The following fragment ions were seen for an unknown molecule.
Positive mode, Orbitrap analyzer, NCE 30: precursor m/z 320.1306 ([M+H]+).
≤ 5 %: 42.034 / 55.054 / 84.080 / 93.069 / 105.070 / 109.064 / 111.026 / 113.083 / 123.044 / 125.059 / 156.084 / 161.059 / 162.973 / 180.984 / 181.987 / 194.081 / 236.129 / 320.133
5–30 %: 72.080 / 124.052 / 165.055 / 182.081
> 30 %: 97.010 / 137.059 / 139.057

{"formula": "C17H21NO3S", "rdbe": "8", "groups": "amide; methoxy; benzene ring; thiophene", "smiles": "COc1ccc(OCC(=O)NCC(C)(C)c2ccsc2)cc1"}
